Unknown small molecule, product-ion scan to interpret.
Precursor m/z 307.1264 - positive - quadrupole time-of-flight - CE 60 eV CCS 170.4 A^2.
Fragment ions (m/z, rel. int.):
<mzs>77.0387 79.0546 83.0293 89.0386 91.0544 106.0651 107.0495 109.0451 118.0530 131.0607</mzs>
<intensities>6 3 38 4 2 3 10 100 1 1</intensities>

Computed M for [M+H]+: 307.1264 - 1.0073 = 306.1191
Searched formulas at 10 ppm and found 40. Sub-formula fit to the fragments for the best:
C9H16F2N8S +1.5 ppm, 100%
C16H16F2N2O2 +3.7 ppm, 100%
C19H15FN2O +7.5 ppm, 100%
C11H14F4N6 -8.1 ppm, 100%
The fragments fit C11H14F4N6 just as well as C16H16F2N2O2, but the true formula is C16H16F2N2O2 (+3.7 ppm, RDBE 9).
Assigned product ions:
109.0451 C7H6F+, loss of C9H11FN2O2
107.0495 C7H7O+, loss of C9H10F2N2O
89.0386 C7H5+, loss of C9H12F2N2O2
79.0546 C6H7+, loss of C10H10F2N2O2
77.0387 C6H5+, loss of C10H12F2N2O2; phenyl
Interpreted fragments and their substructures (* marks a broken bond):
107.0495 *Cc1ccccc1O*
79.0546 *c1ccccc1*
77.0387 *c1ccccc1*
It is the C16H16F2N2O2 compound drawn as C(N)(=O)c1cc(NCc2ccccc2OC(F)F)ccc1C.
